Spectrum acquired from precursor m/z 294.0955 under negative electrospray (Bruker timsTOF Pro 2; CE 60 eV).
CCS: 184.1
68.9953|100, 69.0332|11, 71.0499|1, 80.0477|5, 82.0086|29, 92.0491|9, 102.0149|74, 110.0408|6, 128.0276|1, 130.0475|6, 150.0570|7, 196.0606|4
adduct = [M-H]-
formula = C12H16F3NO4
precursor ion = C12H15F3NO4-
fragments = 102.0149 C4H2F2N-, 69.0332 C4H5O-, 68.9953 CF3-
groups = carboxylic acid; carbamate; piperidine; trifluoromethyl
smiles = O=C(O)C1CC(C(F)(F)F)CCN1C(=O)OCC1CC1
